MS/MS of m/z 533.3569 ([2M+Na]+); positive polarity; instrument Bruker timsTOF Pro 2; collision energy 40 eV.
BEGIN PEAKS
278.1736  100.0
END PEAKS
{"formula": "C14H25NO3"}
